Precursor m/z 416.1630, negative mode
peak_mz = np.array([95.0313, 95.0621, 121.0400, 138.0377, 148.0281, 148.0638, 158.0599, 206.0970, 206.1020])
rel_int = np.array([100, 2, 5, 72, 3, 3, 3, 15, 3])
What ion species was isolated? [M+HCOO]-. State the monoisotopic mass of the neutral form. 371.1645. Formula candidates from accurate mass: C20H22FN3O3 (+0.7 ppm), C14H27ClFN3O5 (+6.7 ppm), C15H28F3N3S2 (-7.8 ppm); 70 CHNOPSFCl formulas within 10 ppm. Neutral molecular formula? C20H22FN3O3. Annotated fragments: 138.0377 C7H5FNO-, 121.0400 C6H5N2O-, 95.0313 C6H4F-. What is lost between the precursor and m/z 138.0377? C14H18N2O4. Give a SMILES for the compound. COc1ccc(CNC(=O)C2CCN(C(=O)c3ccc(F)cc3)CC2)cn1. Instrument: Bruker timsTOF Pro 2. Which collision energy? 60 eV. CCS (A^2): 205.7.
